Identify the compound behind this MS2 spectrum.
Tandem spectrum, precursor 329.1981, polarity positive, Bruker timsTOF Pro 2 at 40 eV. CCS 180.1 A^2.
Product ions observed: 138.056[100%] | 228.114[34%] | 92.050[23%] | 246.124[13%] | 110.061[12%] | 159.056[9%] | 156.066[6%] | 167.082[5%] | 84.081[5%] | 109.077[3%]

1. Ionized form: [M+H]+
2. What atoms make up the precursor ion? C18H25N4O2+
3. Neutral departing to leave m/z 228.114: C5H11NO
4. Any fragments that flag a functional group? 84.081 = tetrahydropyridinium (piperidine type)
5. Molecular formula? C18H24N4O2
6. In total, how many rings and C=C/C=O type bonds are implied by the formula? 9
7. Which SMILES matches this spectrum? CCCc1nc(C(=O)N(Cc2ccccn2)C2CCNCC2)co1
8. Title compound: N-(piperidin-4-yl)-2-propyl-N-[(pyridin-2-yl)methyl]-1,3-oxazole-4-carboxamide
